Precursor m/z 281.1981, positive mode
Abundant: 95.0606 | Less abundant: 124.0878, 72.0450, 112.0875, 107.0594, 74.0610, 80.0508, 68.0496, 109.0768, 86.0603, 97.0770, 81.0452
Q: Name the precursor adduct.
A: [M+H]+
Q: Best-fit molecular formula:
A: C14H24N4O2
Q: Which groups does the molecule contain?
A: amide, tertiary amine, morpholine, pyrazole
Q: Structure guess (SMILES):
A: CCC1(C)COCCN1CC(=O)Nc1c(C)n[nH]c1C
Q: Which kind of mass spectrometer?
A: Bruker timsTOF Pro 2
Q: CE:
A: 60 eV
Q: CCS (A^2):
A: 166.8
